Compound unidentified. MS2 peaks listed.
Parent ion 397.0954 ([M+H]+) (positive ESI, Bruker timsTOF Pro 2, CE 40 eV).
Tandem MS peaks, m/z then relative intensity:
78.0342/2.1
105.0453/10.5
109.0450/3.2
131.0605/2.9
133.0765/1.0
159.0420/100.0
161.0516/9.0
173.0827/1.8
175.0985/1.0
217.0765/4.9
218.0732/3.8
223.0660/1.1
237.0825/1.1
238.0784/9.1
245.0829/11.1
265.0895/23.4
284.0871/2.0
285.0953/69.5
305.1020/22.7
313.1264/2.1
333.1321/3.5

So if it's [M+H]+, the molecule itself is 397.0954 - 1.0073 = 396.0881 Da.
Taking C17H15F3N4O2S from the 214 candidates at 10 ppm (+3.4 ppm error, RDBE 11).
Can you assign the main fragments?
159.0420 C8H6F3+, loss of C9H10N4O2S
109.0450 C7H6F+, loss of C10H10F2N4O2S
Structural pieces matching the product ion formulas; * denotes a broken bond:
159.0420 *Cc1cccc(C(F)(F)F)c1
The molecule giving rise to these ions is CCn1c(-c2ccccn2)nnc1S(=O)(=O)Cc1cccc(C(F)(F)F)c1 (C17H15F3N4O2S).
